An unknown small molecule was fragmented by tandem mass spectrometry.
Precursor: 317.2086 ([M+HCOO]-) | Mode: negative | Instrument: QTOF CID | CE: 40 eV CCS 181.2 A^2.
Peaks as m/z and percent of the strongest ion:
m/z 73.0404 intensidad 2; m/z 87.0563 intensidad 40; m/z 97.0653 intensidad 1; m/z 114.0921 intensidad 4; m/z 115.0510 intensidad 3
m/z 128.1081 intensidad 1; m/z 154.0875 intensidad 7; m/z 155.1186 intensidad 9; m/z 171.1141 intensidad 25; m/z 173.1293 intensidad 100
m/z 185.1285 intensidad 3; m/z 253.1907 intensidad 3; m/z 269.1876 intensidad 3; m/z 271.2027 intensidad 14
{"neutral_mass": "272.2100", "precursor_ion": "C15H29N2O5-", "fragments": "271.2027 C14H27N2O3-; 185.1285 C9H17N2O2-; 173.1293 C8H17N2O2-; 171.1141 C8H15N2O2-; 155.1186 C8H15N2O-; 154.0875 C8H12NO2-; 114.0921 C6H12NO-; 87.0563 C3H7N2O-", "neutral_losses": "CH2O2 (formic acid from the adduct) to 271.2027", "formula": "C14H28N2O3", "rdbe": "2", "groups": "amide, alcohol", "smiles": "CC(C)CCC(=O)NCC(=O)NCC(O)C(C)(C)C"}
